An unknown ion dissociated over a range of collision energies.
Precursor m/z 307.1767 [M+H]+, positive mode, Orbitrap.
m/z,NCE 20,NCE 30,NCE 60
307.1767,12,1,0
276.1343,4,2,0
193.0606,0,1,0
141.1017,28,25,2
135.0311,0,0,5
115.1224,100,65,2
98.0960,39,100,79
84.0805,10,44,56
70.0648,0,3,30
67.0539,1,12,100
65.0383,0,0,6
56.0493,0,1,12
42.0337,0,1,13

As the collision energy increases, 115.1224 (C6H15N2+) gives way to 67.0539 (C5H7+) as the dominant ion.
Annotated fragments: 141.1017 C7H13N2O+; 115.1224 C6H15N2+; 98.0960 C6H12N+; 84.0805 C5H10N+; 70.0648 C4H8N+; 67.0539 C5H7+; 56.0493 C3H6N+; 42.0337 C2H4N+
What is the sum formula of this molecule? C15H22N4O3
What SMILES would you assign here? CNC1(CNC(=O)Nc2cccc(NC(=O)OC)c2)CCC1
